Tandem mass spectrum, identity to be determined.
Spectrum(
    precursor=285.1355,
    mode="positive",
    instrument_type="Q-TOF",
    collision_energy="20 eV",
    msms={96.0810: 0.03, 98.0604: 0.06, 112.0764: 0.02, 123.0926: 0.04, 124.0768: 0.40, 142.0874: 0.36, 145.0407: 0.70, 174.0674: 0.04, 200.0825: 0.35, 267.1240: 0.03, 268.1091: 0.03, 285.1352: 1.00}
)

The [M+H]+ assignment implies a neutral mass of 285.1355 - 1.0073 = 284.1282 Da.
Candidates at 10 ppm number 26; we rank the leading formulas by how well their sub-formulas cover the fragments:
C15H16N4O2 +3.2 ppm, 100%
C8H16N10S +0.7 ppm, 97%
C8H13FN10O +8.6 ppm, 82%
C7H21ClN8S -5.7 ppm, 78%
C13H21N2O3P -2.7 ppm, 66%
Tie-break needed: C15H16N4O2 = C8H16N10S on fragment coverage. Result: C15H16N4O2 (+3.2 ppm, RDBE 10).
Here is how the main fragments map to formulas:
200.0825 C11H10N3O+, loss of C4H7NO
145.0407 C8H5N2O+, loss of C7H12N2O
124.0768 C7H10NO+, loss of C8H7N3O
123.0926 C7H11N2+, loss of C8H6N2O2
98.0604 C5H8NO+, loss of C10H9N3O
Fragment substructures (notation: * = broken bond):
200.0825 *C1CN(C(=O)c2cccc3cn[nH]c23)C1
145.0407 *C(=O)c1cccc2cn[nH]c12
124.0768 *CC(C*)N1CCCC1=O
98.0604 *C(*)N1CCCC1=O
Annotation: O=C(c1cccc2cn[nH]c12)N1CC(N2CCCC2=O)C1, C15H16N4O2
